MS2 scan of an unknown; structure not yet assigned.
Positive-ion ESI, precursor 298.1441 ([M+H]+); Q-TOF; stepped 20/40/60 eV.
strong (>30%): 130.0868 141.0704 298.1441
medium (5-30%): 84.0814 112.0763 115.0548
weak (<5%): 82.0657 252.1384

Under [M+H]+, neutral M equals 298.1441 - 1.0073 = 297.1368 Da.
Q: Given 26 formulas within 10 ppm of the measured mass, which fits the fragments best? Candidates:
C9H21FN5O3P +0.7 ppm, 100%
C18H19NO3 +1.1 ppm, 100%
C8H17F2N7O3 +2.5 ppm, 100%
C12H20N5O2P +4.6 ppm, 100%
C11H16FN7O2 +6.3 ppm, 100%
Fragment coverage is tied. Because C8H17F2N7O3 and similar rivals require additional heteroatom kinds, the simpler C18H19NO3 is chosen (+1.1 ppm; RDBE 10).
Product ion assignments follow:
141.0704 C11H9+, loss of C7H11NO3
130.0868 C6H12NO2+, loss of C12H8O
112.0763 C6H10NO+, loss of C12H10O2
84.0814 C5H10N+, loss of C13H10O3
Here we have 3-methyl-1-[2-(naphthalen-1-yl)acetyl]pyrrolidine-3-carboxylic acid, C18H19NO3, whose SMILES is CC1(C(=O)O)CCN(C(=O)Cc2cccc3ccccc23)C1.
